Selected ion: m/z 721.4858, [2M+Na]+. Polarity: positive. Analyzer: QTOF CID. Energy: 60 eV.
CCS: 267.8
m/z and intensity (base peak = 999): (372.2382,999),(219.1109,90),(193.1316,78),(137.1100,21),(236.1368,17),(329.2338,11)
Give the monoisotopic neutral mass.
349.2478
Which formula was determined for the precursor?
C36H62N10NaO4+
Give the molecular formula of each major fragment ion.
372.2382 C18H31N5NaO2+, 219.1109 C10H16N2NaO2+, 193.1316 C9H18N2NaO+
Formula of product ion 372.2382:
C18H31N5NaO2+
From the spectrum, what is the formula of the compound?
C18H31N5O2
Total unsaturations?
6
Functional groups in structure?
amide, urea, piperidine, pyrazole
Putative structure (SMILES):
CCn1nc(C)c(CNC(=O)NC(C)C(=O)N2CCCCC2C)c1C
